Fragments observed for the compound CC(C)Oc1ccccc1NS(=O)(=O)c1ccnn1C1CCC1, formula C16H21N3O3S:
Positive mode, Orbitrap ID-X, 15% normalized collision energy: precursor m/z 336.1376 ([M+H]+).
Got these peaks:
intense (>30%) at m/z 163.0990, 205.1460.
moderate (5-30%) at m/z 55.0542 [C4H7+], 109.0521 [C6H7NO+], 151.0990 [C9H13NO+], 162.0912, 164.1069, 240.0435 [C9H10N3O3S+], 294.0906 [C13H16N3O3S+], 336.1374 [C16H22N3O3S+].
faint (<5%) at m/z 108.0445 [C6H6NO+], 177.1148, 187.0534 [C7H11N2O2S+], 252.0428 [C10H10N3O3S+].
